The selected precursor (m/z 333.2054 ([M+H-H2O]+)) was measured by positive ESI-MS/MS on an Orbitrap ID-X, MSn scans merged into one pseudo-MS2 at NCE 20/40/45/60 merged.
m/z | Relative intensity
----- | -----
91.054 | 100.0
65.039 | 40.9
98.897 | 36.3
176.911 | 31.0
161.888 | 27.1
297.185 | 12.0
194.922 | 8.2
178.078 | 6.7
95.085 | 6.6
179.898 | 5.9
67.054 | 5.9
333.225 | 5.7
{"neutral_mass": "350.2093", "formula": "C20H30O5", "fragments": "297.185 C20H25O2+, 95.085 C7H11+, 91.054 C7H7+, 67.054 C5H7+, 65.039 C5H5+", "rdbe": "6", "class": "Prenol lipids / Diterpenoids", "np_class": "Terpenoids; Diterpenoids; Kaurane and Phyllocladane diterpenoids", "groups": "ketone, alcohol", "name": "kamebakaurin", "smiles": "C=C1C(=O)C23C(O)CC4C(C)(C)CCC(O)C4(CO)C2CCC1C3O"}
